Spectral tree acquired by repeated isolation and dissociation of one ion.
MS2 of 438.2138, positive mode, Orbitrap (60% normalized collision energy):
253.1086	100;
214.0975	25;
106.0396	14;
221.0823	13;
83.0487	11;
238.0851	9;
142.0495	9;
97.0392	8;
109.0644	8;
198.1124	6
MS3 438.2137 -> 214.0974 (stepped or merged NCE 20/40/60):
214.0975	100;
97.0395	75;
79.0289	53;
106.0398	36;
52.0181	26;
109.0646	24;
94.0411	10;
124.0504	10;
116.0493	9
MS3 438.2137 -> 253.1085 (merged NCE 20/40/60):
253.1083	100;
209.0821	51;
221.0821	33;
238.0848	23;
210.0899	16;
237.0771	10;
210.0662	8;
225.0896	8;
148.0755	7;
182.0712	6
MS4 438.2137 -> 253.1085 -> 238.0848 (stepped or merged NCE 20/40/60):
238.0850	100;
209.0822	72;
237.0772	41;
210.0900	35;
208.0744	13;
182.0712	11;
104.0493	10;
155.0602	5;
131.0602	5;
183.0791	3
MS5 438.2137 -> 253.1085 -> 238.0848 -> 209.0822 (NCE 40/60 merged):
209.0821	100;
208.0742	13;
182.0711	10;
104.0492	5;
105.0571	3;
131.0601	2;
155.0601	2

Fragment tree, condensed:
C23H28N5O4+ -(C9H15NO3)-> C14H13N4O+ -(CH3)-> C13H10N4O+ -(CHO)-> C12H9N4+
Adduct: [M+H]+
Formula: C23H27N5O4
Class: Organoheterocyclic compounds / Azoles
Name: 1-{1,4-DIOXA-8-AZASPIRO[4.5]DECAN-8-YL}-3-{[2-(4-METHOXYPHENYL)IMIDAZO[1,2-A]PYRAZIN-3-YL]AMINO}PROPAN-1-ONE
Smiles: COc1ccc(-c2nc3cnccn3c2NCCC(=O)N2CCC3(CC2)OCCO3)cc1
